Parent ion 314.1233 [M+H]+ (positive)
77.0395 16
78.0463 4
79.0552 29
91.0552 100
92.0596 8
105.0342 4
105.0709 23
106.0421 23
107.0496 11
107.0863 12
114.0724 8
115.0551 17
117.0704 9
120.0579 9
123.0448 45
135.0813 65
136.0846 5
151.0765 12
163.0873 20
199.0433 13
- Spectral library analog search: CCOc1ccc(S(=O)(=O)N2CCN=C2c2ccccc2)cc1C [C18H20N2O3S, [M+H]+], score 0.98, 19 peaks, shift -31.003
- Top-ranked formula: C15H20FNO3S
- Unsaturation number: 6
- Structure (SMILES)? CCOc1ccc(S(=O)(=O)N2CC3C(CF)C3C2)cc1C
- Which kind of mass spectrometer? Bruker timsTOF Pro 2
- Which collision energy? 40 eV
